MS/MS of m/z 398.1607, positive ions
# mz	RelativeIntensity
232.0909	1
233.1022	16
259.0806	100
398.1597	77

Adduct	[M+Na]+
Candidate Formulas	C18H22FN5O3 (+2.2 ppm), C13H31ClN3O5P (+6.6 ppm), C11H27FN5O6P (+8.5 ppm); 72 CHNOPSFCl formulas within 10 ppm
Formula	C18H22FN5O3
Fragments	259.0806 C10H12N4NaO3+
Smiles	O=C(NCCc1cccc(F)c1)Nc1ccn(CC(=O)N2CCOCC2)n1
Instrument	Bruker timsTOF Pro 2
Collision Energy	40 eV
Ccs	187.7
